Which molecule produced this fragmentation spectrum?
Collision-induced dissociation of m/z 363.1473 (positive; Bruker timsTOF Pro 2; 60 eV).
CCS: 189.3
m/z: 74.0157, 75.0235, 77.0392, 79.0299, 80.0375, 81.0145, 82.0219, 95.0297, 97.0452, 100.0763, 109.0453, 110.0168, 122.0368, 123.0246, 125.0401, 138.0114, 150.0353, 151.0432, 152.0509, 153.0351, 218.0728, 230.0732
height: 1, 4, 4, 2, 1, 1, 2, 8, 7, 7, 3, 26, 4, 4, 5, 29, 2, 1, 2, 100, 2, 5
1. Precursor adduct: [M+H]+
2. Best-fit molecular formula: C17H19FN4O4
3. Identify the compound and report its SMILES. COc1cccc(F)c1C(=O)Nc1ccn(CC(=O)N2CCOCC2)n1
